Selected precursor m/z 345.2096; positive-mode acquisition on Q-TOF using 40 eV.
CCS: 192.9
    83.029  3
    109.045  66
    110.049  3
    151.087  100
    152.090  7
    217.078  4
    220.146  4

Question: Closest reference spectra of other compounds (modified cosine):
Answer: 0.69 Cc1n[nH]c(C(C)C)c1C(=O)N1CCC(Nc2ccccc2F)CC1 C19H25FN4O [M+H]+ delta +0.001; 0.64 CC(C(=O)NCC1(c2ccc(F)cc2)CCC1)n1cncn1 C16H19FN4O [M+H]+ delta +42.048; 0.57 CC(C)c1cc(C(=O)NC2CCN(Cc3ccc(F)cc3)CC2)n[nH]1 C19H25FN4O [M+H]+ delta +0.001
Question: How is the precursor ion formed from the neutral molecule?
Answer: [M+H]+
Question: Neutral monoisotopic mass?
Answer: 344.2012
Question: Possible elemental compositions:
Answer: C17H30FN2O2P (-1.7 ppm), C18H30ClFN2O (-2.2 ppm), C19H25FN4O (+3.1 ppm), C15H31ClF2N2O2 (-5.5 ppm); 30 CHNOPSFCl formulas within 10 ppm
Question: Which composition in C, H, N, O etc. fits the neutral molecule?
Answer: C19H25FN4O
Question: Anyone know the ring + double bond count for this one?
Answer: 9
Question: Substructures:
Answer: amide, tertiary amine, benzene ring, piperazine, pyrazole, aryl fluoride
Question: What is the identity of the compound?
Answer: 1-[(2-fluorophenyl)methyl]-4-[1-methyl-3-(propan-2-yl)-1H-pyrazole-5-carbonyl]piperazine
Question: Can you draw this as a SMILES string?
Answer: CC(C)c1cc(C(=O)N2CCN(Cc3ccccc3F)CC2)n(C)n1
